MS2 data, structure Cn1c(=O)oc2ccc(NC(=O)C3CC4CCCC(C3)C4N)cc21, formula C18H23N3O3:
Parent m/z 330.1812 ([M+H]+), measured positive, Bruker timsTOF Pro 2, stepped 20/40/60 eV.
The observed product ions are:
67.0543:5 77.0382:13 79.0542:26 81.0700:8 91.0544:5 93.0702:26 108.0445:15 121.0764:11 121.1016:48 123.1171:4 148.0401:3 149.0969:4 163.0506:32 165.0661:26 175.0506:3 191.0460:7 219.0769:3 295.1446:5 313.1555:100 330.1815:9
Collision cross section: 197.9
